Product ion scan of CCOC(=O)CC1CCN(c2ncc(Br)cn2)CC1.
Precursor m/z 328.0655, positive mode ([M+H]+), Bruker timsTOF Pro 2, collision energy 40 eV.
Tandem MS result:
S (>30%) at m/z 185.9667 [C5H5BrN3+] / 237.9980 [C9H9BrN3+].
M (5-30%) at m/z 83.0499 [C5H7O+] / 240.0008.
W (<5%) at m/z 81.0708 [C6H9+] / 85.0654 [C5H9O+] / 173.9668 [C4H5BrN3+] / 199.9819 [C6H7BrN3+] / 211.9830 [C7H7BrN3+] / 282.0238 [C11H13BrN3O+].
